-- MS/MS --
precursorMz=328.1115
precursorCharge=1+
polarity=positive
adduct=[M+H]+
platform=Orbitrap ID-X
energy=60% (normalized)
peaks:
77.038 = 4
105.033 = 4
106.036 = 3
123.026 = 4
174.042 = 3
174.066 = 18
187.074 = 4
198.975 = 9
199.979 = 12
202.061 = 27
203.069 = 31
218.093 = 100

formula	C17H17N3O2S
smiles	COc1cc2ncnc(N3CCc4sccc4C3)c2cc1OC
name	6,7-dimethoxy-4-{4H,5H,6H,7H-thieno[3,2-c]pyridin-5-yl}quinazoline
